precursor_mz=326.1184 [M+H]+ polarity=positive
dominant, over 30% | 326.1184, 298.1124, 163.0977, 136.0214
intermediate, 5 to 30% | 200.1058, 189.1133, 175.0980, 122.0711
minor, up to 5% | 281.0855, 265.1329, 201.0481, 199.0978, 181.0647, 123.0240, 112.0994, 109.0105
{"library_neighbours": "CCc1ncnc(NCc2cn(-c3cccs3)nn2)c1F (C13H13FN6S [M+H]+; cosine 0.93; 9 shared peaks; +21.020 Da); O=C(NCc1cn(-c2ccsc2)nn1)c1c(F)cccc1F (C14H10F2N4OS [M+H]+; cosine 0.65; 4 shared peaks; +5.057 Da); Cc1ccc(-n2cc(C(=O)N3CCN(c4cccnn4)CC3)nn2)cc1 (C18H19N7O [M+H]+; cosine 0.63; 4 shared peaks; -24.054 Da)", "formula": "C15H15N7S", "precursor_ion": "C15H16N7S+", "fragments": "175.0980 C9H11N4+, 163.0977 C8H11N4+", "groups": "thiophene, pyrazole, pyrimidine", "smiles": "Cc1cc(NCc2cn(-c3cccs3)nn2)n2nc(C)cc2n1", "instrument": "Orbitrap ID-X", "collision_energy": "NCE 20"}
